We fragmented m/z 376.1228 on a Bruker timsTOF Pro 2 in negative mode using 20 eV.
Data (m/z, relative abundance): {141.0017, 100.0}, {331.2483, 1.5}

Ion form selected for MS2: [M+HCOO]-
Composition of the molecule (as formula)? C18H21NO3S
Main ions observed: 141.0017 C6H5O2S-
Interpret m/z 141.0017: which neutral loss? C13H17NO3
Suggested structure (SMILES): CC(C)CNC(=O)c1ccccc1CS(=O)(=O)c1ccccc1
Any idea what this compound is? 2-[(benzenesulfonyl)methyl]-N-(2-methylpropyl)benzamide
